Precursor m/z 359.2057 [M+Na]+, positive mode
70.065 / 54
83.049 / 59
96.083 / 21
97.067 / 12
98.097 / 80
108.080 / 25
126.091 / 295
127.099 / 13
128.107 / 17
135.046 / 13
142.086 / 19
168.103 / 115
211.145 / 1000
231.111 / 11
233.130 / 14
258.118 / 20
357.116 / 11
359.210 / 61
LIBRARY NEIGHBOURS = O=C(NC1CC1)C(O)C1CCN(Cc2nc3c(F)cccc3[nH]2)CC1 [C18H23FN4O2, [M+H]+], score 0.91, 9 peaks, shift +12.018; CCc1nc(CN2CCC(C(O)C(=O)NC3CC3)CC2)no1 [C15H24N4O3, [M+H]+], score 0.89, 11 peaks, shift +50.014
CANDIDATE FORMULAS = C17H28N4O3 (+1.0 ppm), C17H36O2S2 (+2.4 ppm), C12H29ClN8O (+3.6 ppm), C11H29N8O2P (+4.1 ppm); 19 CHNOPSFCl formulas within 10 ppm
FORMULA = C17H28N4O3
FRAGMENTS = 211.145 C11H19N2O2+, 168.103 C9H14NO2+, 126.091 C7H12NO+, 98.097 C6H12N+, 83.049 C5H7O+, 70.065 C4H8N+
RDBE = 6
GROUPS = amide, alcohol, tertiary amine, piperidine
SMILES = CCCCc1nc(CN2CCC(C(O)C(=O)NC3CC3)CC2)no1
INSTRUMENT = Bruker timsTOF Pro 2
COLLISION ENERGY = stepped 20/40/60 eV
CCS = 191.7
